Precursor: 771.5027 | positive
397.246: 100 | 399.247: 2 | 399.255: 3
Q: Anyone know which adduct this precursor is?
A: [2M+Na]+
Q: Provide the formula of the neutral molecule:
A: C22H34N2O3
Q: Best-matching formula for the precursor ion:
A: C44H68N4NaO6+
Q: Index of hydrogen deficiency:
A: 7
Q: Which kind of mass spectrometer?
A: Bruker timsTOF Pro 2
Q: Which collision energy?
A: 20 eV
Q: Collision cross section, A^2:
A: 286.0
